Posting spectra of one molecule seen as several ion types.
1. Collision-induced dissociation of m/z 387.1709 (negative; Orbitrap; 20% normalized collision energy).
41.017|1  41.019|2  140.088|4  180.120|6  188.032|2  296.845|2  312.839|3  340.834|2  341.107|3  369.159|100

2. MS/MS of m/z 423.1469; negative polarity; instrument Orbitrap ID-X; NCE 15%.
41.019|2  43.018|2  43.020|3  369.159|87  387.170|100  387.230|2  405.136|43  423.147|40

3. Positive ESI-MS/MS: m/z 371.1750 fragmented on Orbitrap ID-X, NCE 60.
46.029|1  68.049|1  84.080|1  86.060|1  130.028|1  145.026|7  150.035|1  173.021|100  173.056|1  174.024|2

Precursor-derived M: 388.1782 from 387.1709 as [M-H]-, 388.1775 from 423.1469 as [M+Cl]-, 388.1783 from 371.1750 as [M+H-H2O]+.
{"formula": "C17H24BF3N2O4", "fragments": "from the [M+H-H2O]+ precursor, 173.021 C8H4F3O+; 145.026 C7H4F3+", "smiles": "CC(C)CC(NC(=O)C(C)(C)NC(=O)c1ccccc1C(F)(F)F)B(O)O"}
